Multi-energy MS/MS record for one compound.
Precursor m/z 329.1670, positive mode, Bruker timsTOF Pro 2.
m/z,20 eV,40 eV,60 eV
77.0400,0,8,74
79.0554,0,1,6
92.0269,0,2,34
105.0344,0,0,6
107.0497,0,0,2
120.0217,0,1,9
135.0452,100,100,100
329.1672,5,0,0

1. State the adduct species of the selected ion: [M+H]+
2. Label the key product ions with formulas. 135.0452 C8H7O2+
3. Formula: C19H21FN2O2
4. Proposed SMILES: COc1ccccc1C(=O)N1CCN(c2cccc(F)c2)CC1C
